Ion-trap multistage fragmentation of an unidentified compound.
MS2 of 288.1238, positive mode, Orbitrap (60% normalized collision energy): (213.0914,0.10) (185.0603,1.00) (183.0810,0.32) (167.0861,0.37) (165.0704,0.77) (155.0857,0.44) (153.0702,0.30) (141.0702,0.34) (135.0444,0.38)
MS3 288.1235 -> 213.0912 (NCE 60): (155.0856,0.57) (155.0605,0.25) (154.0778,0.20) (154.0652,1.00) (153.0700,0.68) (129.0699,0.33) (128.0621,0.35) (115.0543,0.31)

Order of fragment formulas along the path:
C16H18NO4+ -(C2H5NO2)-> C14H13O2+
Adduct: [M+H]+
Formula: C16H17NO4
Name: Hippagine
Smiles: OC1C=C2C3CN(Cc4cc5c(cc43)OCO5)C2CC1O
Main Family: Amaryllidaceae
